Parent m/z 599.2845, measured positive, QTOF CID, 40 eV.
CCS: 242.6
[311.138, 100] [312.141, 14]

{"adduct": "[2M+Na]+", "neutral_mass": "288.1474", "formula": "C16H20N2O3", "fragments": "311.138 C16H20N2NaO3+", "rdbe": "8"}
